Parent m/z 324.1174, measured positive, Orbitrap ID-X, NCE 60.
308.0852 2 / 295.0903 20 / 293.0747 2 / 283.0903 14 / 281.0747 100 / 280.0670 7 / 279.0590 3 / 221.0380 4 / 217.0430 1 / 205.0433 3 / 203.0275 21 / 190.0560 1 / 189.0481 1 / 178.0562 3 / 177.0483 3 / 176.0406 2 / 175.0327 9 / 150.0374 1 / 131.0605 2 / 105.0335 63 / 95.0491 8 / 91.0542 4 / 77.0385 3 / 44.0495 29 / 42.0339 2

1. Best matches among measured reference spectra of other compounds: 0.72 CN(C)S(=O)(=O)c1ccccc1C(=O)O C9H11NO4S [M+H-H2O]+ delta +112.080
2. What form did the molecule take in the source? [M+H]+
3. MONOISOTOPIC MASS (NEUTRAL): 323.1092
4. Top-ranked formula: C18H17N3OS
5. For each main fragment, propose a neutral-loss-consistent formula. 295.0903 C17H15N2OS+, 283.0903 C16H15N2OS+, 281.0747 C16H13N2OS+, 280.0670 C16H12N2OS+, 203.0275 C10H7N2OS+, 175.0327 C9H7N2S+, 105.0335 C7H5O+, 44.0495 C2H6N+
6. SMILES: CN1CCc2nc(SCC(=O)c3ccccc3)c(C#N)cc2C1
